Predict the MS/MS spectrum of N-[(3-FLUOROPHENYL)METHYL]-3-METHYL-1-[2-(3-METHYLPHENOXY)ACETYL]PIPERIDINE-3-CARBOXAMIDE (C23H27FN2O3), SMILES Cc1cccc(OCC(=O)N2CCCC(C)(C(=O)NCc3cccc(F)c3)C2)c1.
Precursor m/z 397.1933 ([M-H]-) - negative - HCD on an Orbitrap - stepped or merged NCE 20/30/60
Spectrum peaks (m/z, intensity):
DOMINANT (above 30% of base peak): 107.049. INTERMEDIATE (5-30%): 180.081; 249.139; 397.191. MINOR (below 5%): 95.029.
